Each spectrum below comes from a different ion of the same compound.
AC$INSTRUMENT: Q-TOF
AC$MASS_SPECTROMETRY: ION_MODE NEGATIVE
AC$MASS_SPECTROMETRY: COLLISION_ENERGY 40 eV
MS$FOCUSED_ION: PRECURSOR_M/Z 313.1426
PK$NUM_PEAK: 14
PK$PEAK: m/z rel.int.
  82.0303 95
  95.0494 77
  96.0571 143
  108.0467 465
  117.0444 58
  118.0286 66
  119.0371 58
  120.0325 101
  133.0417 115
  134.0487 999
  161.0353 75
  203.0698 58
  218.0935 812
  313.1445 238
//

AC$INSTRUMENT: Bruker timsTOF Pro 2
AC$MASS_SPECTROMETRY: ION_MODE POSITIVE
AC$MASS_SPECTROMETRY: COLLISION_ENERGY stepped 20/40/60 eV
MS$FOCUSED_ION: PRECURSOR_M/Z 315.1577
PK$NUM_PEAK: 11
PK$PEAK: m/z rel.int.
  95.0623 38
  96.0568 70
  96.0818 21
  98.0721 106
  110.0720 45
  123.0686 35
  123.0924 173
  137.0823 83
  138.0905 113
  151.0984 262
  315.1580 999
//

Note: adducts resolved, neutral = 314.1499 from 313.1426 as [M-H]-; 314.1504 from 315.1577 as [M+H]+.
Molecular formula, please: C15H18N6O2. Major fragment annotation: from the [M+H]+ precursor, 151.0984 C7H11N4+; 137.0823 C6H9N4+; 123.0924 C7H11N2+; 98.0721 C4H8N3+; 96.0568 C4H6N3+. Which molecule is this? N-(3-cyano-4,5-dimethylfuran-2-yl)-2-{3-methyl-5H,6H,7H,8H-[1,2,4]triazolo[4,3-a]pyrazin-7-yl}acetamide. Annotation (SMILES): c1(NC(=O)CN2CCn3c(C)nnc3C2)oc(C)c(C)c1C#N.
